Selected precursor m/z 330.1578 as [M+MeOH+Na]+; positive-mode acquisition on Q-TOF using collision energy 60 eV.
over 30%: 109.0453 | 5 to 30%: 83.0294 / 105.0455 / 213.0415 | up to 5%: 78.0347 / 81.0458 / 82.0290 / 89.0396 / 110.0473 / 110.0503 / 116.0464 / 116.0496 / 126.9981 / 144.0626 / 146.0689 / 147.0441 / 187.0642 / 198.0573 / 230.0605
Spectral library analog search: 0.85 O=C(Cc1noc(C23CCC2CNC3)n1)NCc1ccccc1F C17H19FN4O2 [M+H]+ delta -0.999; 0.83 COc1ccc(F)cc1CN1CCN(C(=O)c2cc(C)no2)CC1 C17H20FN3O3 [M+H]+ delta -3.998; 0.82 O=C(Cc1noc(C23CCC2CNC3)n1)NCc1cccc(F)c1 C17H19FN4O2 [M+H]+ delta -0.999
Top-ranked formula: C15H18FN3O
Annotated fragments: 109.0453 C7H6F+
Give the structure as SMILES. Cc1nnc(CN(CCc2cccc(F)c2)C2CC2)o1
